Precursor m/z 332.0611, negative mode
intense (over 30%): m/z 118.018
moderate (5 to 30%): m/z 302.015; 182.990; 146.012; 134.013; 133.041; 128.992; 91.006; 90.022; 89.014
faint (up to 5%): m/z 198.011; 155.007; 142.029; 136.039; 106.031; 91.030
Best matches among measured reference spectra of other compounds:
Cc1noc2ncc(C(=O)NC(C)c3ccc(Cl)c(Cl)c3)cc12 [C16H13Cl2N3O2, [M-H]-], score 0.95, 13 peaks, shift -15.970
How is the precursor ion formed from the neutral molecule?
[M-H]-
What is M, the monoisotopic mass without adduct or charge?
333.0680
Formulas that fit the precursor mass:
C9H13ClFN9S (-1.0 ppm), C16H13ClFN3O2 (+1.0 ppm), C11H22Cl2NO4P (+6.1 ppm), C14H12ClF4N3 (+8.4 ppm); 76 CHNOPSFCl formulas within 10 ppm
Assigned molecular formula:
C16H13ClFN3O2
Product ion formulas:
302.015 C14H6ClFN3O2-, 182.990 C8H3ClFNO-, 128.992 C6H3ClF-
Best-matching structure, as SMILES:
c1(Cl)cc(C(C)NC(=O)c2cnc3onc(C)c3c2)ccc1F
Instrument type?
Bruker timsTOF Pro 2
CE:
40 eV
Collision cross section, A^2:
178.8
